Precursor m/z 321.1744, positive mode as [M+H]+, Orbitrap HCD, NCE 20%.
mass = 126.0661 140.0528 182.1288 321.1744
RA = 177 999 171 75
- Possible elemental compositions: C16H24N4OS (+0.1 ppm), C16H30ClO2P (-0.2 ppm), C15H28O5S (+4.3 ppm), C9H21FN10S (+4.9 ppm); 14 CHNOPSFCl formulas within 5 ppm
- Best-fit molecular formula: C16H24N4OS
- Any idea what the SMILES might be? N(C(=O)c1cc(C)n(C(C)(C)C)n1)C(C)(C)c1nc(C)cs1
